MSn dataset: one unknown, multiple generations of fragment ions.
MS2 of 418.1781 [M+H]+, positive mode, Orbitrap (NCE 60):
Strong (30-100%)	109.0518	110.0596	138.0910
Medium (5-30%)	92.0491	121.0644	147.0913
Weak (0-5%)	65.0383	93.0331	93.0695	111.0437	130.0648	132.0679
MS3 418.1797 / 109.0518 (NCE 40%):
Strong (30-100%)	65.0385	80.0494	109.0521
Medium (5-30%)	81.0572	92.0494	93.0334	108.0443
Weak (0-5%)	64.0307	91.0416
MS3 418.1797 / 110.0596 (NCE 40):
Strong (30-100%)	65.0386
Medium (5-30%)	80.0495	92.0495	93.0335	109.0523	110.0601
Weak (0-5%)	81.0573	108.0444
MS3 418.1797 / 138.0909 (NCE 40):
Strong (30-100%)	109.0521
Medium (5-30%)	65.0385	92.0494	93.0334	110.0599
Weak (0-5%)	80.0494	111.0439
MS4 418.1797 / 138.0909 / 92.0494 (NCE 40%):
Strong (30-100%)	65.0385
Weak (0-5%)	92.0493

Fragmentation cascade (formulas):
C21H28N3O4S+, minus C15H21N2O3S gives C6H7NO+
C21H28N3O4S+, minus C15H20N2O3S gives C6H8NO+
C21H28N3O4S+, minus C13H16N2O3S gives C8H12NO+, minus C2H6O gives C6H6N+
formula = C21H27N3O4S
smiles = CCCS(=O)(=O)N1CCCc2cc(NC(=O)Nc3ccccc3OCC)ccc21
